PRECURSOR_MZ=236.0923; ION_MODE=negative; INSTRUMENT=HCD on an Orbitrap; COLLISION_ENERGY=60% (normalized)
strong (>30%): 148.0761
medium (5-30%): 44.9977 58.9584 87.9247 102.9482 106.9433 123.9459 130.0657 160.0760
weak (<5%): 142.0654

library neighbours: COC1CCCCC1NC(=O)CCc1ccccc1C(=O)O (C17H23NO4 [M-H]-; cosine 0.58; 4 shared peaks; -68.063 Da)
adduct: [M-H]-
neutral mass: 237.1001
formula: C12H15NO4
precursor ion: C12H14NO4-
fragments: 160.0760 C10H10NO-, 148.0761 C9H10NO-, 142.0654 C10H8N-, 130.0657 C9H8N-, 44.9977 CHO2-
smiles: COC1(c2ccc(C(=O)O)cn2)CCOCC1
